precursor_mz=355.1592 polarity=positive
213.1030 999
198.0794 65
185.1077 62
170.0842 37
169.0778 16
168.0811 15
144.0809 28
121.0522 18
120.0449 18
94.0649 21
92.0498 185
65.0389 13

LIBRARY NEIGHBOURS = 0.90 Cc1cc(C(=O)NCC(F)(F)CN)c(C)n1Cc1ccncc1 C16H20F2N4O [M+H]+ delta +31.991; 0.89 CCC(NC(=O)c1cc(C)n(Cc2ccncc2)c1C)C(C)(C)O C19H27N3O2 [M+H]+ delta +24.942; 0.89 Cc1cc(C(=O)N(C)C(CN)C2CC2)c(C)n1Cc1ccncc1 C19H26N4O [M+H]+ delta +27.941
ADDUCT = [M+H]+
CANDIDATE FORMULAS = C20H28Cl2O (+0.6 ppm), C19H22N4OS (+1.4 ppm), C17H29Cl2FO2 (-2.7 ppm), C13H22ClF3N6 (-7.7 ppm), C12H27N4O4PS (+8.1 ppm); 65 CHNOPSFCl formulas within 10 ppm
FORMULA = C19H22N4OS
FRAGMENTS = 213.1030 C13H13N2O+; 198.0794 C12H10N2O+; 92.0498 C6H6N+
SMILES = Cc1nc(CNC(=O)c2cc(C)n(Cc3ccccn3)c2C)sc1C
INSTRUMENT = Bruker timsTOF Pro 2
COLLISION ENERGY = 20/40/60 eV combined
CCS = 190.8
